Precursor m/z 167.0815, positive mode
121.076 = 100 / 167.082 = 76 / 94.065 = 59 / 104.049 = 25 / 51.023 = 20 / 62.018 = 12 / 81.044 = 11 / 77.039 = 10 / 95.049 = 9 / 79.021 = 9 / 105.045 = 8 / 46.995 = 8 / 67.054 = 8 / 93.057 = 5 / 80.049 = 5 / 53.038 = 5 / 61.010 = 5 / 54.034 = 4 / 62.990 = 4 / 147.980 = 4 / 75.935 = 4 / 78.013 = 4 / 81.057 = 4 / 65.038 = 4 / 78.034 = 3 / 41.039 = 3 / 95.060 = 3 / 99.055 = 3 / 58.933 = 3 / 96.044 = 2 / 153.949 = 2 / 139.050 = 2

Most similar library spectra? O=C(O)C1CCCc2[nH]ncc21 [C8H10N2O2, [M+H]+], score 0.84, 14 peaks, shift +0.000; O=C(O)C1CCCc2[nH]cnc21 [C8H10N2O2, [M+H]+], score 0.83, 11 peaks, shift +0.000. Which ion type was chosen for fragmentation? [M+H]+. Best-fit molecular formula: C8H10N2O2. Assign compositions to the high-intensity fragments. 121.076 C7H9N2+, 105.045 C6H5N2+, 104.049 C7H6N+, 94.065 C6H8N+, 93.057 C6H7N+, 81.044 C4H5N2+, 67.054 C5H7+, 51.023 C4H3+. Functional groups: carboxylic acid; pyrazole. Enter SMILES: O=C(O)C1CCc2[nH]ncc2C1. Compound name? 4,5,6,7-Tetrahydro-1H-indazole-5-carboxylic acid. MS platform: Orbitrap ID-X, MSn scans merged into one pseudo-MS2. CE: merged NCE 20/40/45/60.
